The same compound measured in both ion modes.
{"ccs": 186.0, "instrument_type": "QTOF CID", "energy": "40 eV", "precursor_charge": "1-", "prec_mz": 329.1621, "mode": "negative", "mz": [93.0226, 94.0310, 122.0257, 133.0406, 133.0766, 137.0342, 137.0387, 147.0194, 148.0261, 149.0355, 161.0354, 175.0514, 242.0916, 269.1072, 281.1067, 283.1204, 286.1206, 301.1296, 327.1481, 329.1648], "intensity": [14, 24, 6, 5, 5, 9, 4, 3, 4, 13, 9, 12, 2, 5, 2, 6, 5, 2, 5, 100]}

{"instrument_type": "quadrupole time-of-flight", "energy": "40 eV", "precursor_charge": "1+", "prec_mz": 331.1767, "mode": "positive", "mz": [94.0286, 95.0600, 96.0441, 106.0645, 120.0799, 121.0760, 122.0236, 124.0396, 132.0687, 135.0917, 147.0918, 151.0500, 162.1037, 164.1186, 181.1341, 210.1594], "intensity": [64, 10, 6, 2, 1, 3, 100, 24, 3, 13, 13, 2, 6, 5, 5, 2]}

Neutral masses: 330.1694 from 329.1621 as [M-H]-, 330.1694 from 331.1767 as [M+H]+.
Candidate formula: C17H22N4O3
Main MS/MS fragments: from the [M+H]+ precursor, 147.0918 C9H11N2+; 135.0917 C8H11N2+; 124.0396 C6H6NO2+; 122.0236 C6H4NO2+; 94.0286 C5H4NO+
Candidate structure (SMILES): CCOCC1CN(C(=O)c2cncc(O)c2)CC1c1cnn(C)c1
